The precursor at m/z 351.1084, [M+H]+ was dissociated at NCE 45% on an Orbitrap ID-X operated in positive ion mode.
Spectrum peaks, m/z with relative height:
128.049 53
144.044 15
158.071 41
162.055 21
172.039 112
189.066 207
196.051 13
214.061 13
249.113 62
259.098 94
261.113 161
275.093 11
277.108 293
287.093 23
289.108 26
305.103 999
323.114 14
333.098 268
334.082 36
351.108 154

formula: C18H14N4O4
smiles: O=C(O)c1cccc(Nc2ccnc(Nc3cccc(C(=O)O)c3)n2)c1
